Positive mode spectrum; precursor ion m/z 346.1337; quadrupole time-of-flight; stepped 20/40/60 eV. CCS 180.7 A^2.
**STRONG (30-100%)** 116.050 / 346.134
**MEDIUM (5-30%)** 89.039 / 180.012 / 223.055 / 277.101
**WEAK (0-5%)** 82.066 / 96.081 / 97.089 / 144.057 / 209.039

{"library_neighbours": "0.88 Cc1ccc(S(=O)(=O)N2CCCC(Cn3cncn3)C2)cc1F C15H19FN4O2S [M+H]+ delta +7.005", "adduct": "[M+H]+", "formula": "C16H19N5O2S", "fragments": "277.101 C14H17N2O2S+, 223.055 C10H11N2O2S+, 180.012 C8H6NO2S+, 116.050 C8H6N+, 96.081 C6H10N+, 89.039 C7H5+, 82.066 C5H8N+", "groups": "nitrile, sulfonamide, benzene ring, piperidine", "smiles": "Cc1ccc(C#N)cc1S(=O)(=O)N1CCCC(Cn2cncn2)C1", "name": "4-methyl-3-({3-[(1H-1,2,4-triazol-1-yl)methyl]piperidin-1-yl}sulfonyl)benzonitrile"}
